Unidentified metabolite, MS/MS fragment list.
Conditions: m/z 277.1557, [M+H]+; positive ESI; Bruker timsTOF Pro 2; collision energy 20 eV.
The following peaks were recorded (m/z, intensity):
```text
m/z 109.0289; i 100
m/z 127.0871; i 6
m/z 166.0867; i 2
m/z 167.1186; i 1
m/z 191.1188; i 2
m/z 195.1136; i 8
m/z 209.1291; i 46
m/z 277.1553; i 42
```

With [M+H]+ as the ion type, we get M = 277.1557 - 1.0073 = 276.1484.
Q: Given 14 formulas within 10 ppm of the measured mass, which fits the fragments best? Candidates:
C15H20N2O3 +3.7 ppm, 100%
C9H21N6O2P +7.5 ppm, 100%
C8H17FN8O2 +9.3 ppm, 100%
Coverage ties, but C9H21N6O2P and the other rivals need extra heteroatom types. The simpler C15H20N2O3 is right (+3.7 ppm; RDBE 7).
Peak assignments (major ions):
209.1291 C11H17N2O2+, loss of C4H4O
195.1136 C10H15N2O2+, loss of C5H6O
127.0871 C6H11N2O+, loss of C9H10O2
109.0289 C6H5O2+, loss of C9H16N2O
Fragment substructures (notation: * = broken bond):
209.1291 *N1CCCN(C(=O)c2ccoc2C)CC1
195.1136 *C(=O)N1CCCN(C(=O)C2CC2)CC1
109.0289 *C(=O)c1ccoc1C
Match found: C15H20N2O3 / Cc1occc1C(=O)N1CCCN(C(=O)C2CC2)CC1
